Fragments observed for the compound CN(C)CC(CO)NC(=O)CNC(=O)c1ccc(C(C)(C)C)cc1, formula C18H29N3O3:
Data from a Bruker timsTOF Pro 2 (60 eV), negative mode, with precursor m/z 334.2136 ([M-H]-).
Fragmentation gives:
125.034 0.07
133.102 0.13
156.081 0.78
172.113 1.00
216.101 0.06
Ion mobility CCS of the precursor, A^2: 194.2
